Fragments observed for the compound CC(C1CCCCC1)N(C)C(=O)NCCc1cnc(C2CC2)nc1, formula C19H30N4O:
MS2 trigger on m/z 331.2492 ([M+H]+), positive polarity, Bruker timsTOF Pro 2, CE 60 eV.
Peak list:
Strong [30-100%]: m/z 147.0924, 134.0846
Medium [5-30%]: m/z 190.0983, 133.0770, 119.0620, 106.0532, 97.0769, 80.0502
Ion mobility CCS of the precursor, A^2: 182.8
